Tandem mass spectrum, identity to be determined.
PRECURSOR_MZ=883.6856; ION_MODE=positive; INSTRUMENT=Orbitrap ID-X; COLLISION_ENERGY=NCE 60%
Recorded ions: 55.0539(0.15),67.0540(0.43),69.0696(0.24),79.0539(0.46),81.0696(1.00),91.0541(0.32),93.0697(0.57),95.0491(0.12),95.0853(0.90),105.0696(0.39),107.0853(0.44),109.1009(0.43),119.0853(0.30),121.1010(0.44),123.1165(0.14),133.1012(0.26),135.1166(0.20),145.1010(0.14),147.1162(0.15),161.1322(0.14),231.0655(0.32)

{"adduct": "[M+H]+", "formula": "C51H94O11", "smiles": "CC(=CCCC(C)=CCCC(C)=CCOC1OC(CO)C(O)C(O)C1O)CCCC(C)(O)CCCC(C)(O)CCCC(C)(O)CCCC(C)(O)CCCC(C)(O)CCC=C(C)C"}
